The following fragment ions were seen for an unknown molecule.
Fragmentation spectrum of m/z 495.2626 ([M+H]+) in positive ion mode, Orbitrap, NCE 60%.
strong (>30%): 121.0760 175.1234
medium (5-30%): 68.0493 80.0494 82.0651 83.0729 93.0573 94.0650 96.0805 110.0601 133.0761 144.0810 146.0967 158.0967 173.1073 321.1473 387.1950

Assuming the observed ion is [M+H]+, M is 495.2626 - 1.0073 = 494.2553 Da.
102 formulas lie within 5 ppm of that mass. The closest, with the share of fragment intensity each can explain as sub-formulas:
C25H31FN8O2 -0.2 ppm, 100%
C27H34F4N2O2 -0.6 ppm, 100%
C28H30N8O +2.2 ppm, 100%
Parsimony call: C28H30N8O (+2.2 ppm, RDBE 18) beats C25H31FN8O2, which covers the fragments equally but needs more heteroatom kinds.
Diagnostic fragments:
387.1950 C22H23N6O+, loss of C6H8N2
321.1473 C17H17N6O+, loss of C11H14N2
175.1234 C11H15N2+, loss of C17H16N6O
121.0760 C7H9N2+, loss of C21H22N6O
83.0729 C5H9N+, loss of C23H22N7O
Everything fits O1CCN(c2nc(-c3ccc4[nH]ccc4c3)nc3c2cnn3C2CCN(Cc3cccnc3)CC2)CC1, a C28H30N8O molecule.
So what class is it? Indoles and derivatives / Indoles
